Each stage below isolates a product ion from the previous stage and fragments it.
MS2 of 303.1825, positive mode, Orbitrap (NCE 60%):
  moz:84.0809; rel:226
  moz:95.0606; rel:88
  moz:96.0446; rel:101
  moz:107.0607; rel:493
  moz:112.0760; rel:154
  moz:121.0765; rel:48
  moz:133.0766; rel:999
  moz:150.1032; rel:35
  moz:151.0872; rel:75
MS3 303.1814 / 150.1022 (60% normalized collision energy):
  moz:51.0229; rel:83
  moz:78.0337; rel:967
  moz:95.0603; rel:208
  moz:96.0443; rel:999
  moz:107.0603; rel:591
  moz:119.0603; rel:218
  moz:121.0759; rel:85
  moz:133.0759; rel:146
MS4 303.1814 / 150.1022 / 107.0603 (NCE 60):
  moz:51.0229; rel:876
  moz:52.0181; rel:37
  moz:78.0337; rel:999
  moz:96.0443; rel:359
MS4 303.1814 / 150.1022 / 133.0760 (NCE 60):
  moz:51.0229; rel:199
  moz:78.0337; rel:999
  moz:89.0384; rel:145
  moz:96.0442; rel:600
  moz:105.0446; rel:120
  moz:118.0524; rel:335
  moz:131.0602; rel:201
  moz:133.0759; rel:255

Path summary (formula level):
C16H23N4O2+, minus C8H11NO2 gives C8H12N3+, minus C2H5N gives C6H7N2+
C16H23N4O2+, minus C8H11NO2 gives C8H12N3+, minus H3N gives C8H9N2+
{"adduct": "[M+H]+", "formula": "C16H22N4O2", "smiles": "CC(=O)N1CCC(C(=O)NC2CN(c3ccccn3)C2)CC1"}
